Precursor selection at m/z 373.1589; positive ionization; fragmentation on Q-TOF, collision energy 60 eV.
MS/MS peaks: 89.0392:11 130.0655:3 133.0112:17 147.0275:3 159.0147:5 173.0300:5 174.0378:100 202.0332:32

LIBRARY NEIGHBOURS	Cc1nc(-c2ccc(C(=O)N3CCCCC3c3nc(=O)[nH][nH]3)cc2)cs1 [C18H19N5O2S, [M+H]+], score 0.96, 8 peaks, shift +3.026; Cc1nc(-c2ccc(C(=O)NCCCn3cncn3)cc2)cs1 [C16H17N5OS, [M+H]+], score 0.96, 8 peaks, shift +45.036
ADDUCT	[M+H]+
NEUTRAL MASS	372.1508
FORMULA	C20H24N2O3S
SMILES	Cc1nc(-c2ccc(C(=O)N3CC(C)OC4(CCOCC4)C3)cc2)cs1
NAME	2-methyl-4-[4-(2-methyl-1,3-thiazol-4-yl)benzoyl]-1,9-dioxa-4-azaspiro[5.5]undecane
